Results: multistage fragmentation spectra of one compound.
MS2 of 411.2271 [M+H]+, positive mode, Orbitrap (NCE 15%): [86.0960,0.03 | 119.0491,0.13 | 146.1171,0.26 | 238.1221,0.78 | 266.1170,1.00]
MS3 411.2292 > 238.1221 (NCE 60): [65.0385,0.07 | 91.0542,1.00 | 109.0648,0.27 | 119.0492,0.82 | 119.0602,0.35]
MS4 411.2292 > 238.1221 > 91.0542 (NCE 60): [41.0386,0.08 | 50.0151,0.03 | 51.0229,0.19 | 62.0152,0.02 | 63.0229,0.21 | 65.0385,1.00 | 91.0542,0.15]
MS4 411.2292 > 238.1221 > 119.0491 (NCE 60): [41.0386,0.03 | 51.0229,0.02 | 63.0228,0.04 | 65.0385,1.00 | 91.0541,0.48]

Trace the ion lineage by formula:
C24H31N2O4+ -(C8H15NO3)-> C16H16NO+ -(C9H9NO)-> C7H7+
C24H31N2O4+ -(C8H15NO3)-> C16H16NO+ -(C8H9N)-> C8H7O+
FORMULA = C24H30N2O4
SMILES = COC(=O)C(CC(C)C)NC(=O)C(Cc1ccccc1)NC(=O)c1ccc(C)cc1
